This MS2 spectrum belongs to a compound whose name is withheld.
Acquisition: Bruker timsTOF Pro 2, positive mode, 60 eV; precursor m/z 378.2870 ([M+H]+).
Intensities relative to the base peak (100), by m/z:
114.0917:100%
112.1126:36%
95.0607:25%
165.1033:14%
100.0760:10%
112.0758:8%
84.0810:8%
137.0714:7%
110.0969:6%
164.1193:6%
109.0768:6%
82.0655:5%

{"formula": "C20H35N5O2", "smiles": "Cn1cc(C2OCCCC2NC2CCN(CCN3CCOCC3)CC2)cn1"}
